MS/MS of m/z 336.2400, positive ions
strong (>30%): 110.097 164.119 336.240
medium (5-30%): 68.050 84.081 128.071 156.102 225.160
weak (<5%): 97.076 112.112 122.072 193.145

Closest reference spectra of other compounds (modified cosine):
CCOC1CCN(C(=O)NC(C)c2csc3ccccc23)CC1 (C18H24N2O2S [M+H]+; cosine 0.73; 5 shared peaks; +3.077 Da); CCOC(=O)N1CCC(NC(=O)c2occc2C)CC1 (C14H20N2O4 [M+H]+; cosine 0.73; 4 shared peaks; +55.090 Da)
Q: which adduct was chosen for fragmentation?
[M+H]+
Exact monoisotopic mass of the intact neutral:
335.2321
Chemical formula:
C17H29N5O2
List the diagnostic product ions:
84.081 = tetrahydropyridinium (piperidine type)
Putative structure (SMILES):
CCOC(=O)N1CCC(NC2CCCn3nc(C(C)C)nc32)CC1
Instrument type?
Bruker timsTOF Pro 2
Energy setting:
stepped 20/40/60 eV
CCS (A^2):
178.5
